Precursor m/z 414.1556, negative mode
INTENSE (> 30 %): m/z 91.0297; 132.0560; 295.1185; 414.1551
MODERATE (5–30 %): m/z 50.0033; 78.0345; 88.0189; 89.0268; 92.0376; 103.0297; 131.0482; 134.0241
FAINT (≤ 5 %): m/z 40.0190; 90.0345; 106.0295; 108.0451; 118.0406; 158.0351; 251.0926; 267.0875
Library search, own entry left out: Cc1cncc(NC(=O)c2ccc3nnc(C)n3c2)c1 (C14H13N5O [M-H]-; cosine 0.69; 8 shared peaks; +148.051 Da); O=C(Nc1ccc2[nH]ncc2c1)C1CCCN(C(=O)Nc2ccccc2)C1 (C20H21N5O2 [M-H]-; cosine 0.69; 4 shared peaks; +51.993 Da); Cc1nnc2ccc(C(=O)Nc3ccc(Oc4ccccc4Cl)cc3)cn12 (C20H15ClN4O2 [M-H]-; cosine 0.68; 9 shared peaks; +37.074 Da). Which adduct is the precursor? [M-H]-. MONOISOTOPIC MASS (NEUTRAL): 415.1644. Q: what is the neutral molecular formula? C23H21N5O3. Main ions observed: 295.1185 C16H15N4O2-; 134.0241 C7H4NO2-; 132.0560 C7H6N3-; 131.0482 C7H5N3-; 78.0345 C5H4N-. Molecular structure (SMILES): CCOc1ccc(NC(=O)Cc2nnc3ccc(C(=O)Nc4ccccc4)cn23)cc1. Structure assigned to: 3-{[(4-ETHOXYPHENYL)CARBAMOYL]METHYL}-N-PHENYL-[1,2,4]TRIAZOLO[4,3-A]PYRIDINE-6-CARBOXAMIDE. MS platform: Orbitrap ID-X, MSn scans merged into one pseudo-MS2. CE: merged NCE 20/30/40/60.
